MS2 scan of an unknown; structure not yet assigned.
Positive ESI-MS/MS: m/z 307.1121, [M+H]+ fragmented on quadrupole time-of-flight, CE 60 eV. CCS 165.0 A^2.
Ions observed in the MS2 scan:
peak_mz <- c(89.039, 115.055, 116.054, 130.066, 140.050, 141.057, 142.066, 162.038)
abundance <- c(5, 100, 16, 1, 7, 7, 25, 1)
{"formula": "C15H18N2O3S", "smiles": "Cc1cnc2c(S(=O)(=O)NCC3CCCO3)cccc2c1"}
